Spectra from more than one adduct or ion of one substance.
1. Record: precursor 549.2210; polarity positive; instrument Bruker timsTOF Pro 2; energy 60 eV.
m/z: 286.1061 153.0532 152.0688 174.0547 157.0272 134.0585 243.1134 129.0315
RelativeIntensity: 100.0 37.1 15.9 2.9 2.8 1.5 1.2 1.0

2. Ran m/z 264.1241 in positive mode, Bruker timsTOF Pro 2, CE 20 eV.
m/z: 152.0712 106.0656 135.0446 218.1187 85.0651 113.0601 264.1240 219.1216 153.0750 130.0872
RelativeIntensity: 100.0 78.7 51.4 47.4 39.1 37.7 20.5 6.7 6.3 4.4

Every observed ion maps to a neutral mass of 263.1159 from 549.2210 as [2M+Na]+; 263.1168 from 264.1241 as [M+H]+.
Q: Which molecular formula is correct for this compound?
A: C14H17NO4
Q: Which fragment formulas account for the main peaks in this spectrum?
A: from the [M+H]+ precursor, 218.1187 C13H16NO2+; 152.0712 C8H10NO2+; 135.0446 C8H7O2+; 106.0656 C7H8N+; 85.0651 C5H9O+
Q: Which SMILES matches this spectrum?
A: O=C(NC(C(=O)O)c1ccccc1)C1CCCOC1
